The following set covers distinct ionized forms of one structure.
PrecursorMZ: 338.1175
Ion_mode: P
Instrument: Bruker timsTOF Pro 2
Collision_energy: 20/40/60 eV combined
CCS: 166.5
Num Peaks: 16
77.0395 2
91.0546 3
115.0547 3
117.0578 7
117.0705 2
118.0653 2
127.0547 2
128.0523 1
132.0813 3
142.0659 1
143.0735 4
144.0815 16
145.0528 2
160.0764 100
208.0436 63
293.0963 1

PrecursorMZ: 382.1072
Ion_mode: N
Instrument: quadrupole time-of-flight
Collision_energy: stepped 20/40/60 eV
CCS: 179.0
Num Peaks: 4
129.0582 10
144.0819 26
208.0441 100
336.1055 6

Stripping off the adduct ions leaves 337.1102 from 338.1175 as [M+H]+, 337.1090 from 382.1072 as [M+HCOO]-.
{"formula": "C15H19N3O4S", "fragments": "from the [M+HCOO]- precursor, 336.1055 C15H18N3O4S-, 208.0441 C10H10NO2S-, 144.0819 C10H10N-, 129.0582 C9H7N-", "smiles": "Cc1c(S(=O)(=O)N2CCOCC2C(N)=O)c2ccccc2n1C"}
